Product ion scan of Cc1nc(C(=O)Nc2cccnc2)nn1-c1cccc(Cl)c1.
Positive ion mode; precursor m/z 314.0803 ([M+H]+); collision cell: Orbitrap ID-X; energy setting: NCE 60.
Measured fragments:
121.0393 100 C6H5N2O+
125.0149 10 C7H6Cl+
152.0259 3
194.0480 37 C9H9ClN3+
